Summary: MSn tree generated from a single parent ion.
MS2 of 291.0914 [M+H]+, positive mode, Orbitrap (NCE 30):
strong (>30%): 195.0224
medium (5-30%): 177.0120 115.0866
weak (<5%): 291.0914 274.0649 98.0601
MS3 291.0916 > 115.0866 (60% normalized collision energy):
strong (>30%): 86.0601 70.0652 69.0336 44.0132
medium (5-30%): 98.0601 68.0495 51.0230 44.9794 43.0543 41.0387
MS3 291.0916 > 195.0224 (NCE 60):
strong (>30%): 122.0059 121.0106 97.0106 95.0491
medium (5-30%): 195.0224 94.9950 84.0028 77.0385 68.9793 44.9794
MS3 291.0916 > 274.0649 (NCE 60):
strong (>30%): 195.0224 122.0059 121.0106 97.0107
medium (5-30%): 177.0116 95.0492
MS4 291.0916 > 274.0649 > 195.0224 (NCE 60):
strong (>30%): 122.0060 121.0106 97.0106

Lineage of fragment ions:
C13H15N4O2S+ -(C8H4N2OS)-> C5H11N2O+
C13H15N4O2S+ -(H3N)-> C13H12N3O2S+
FORMULA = C13H14N4O2S
SMILES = NC(=O)C1CCN(C(=O)c2cc(-c3cccs3)[nH]n2)C1
